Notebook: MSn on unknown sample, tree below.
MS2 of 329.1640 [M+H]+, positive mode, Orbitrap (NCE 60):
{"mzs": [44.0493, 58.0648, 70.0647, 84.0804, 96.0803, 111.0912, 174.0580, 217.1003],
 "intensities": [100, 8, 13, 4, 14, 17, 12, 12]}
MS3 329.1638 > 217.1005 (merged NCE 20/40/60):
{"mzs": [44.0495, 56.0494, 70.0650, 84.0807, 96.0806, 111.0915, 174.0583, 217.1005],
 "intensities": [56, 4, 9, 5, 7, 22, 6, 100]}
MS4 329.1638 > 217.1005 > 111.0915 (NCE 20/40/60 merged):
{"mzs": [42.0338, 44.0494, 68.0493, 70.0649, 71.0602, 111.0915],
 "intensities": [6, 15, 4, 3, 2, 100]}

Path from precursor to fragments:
C14H25N4O3S+ -(C5H8N2O)-> C9H17N2O2S+ -(C3H6O2S)-> C6H11N2+
1. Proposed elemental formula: C14H24N4O3S
2. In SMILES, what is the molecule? CC(C)c1noc(CN2CCC(NS(=O)(=O)C3CC3)CC2)n1
